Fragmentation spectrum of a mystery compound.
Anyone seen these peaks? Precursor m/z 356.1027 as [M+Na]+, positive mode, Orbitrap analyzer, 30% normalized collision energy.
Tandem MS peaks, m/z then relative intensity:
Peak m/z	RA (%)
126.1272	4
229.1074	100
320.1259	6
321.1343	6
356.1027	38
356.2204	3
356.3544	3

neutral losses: Cl (a chlorine radical) to 321.1343, ClH (hydrogen chloride) to 320.1259
formula: C18H20ClNO3
smiles: CC1CCCN(C(=O)c2ccc(COc3ccccc3Cl)o2)C1
